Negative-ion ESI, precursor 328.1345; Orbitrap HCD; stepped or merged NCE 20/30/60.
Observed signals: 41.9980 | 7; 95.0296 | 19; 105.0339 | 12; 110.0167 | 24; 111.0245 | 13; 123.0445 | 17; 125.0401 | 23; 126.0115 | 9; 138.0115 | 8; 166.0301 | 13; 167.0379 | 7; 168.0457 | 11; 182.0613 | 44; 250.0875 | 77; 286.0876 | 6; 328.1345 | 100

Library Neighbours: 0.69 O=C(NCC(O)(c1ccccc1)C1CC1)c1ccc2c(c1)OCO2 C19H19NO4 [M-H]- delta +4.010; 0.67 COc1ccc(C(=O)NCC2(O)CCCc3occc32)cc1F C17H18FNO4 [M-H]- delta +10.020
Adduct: [M-H]-
Formula: C19H20FNO3
Fragments: 105.0339 C7H5O-; 95.0296 C6H4F-; 41.9980 CNO-
Rdbe: 10
Smiles: COc1ccc(C(=O)NCC(O)(c2ccccc2)C2CC2)cc1F
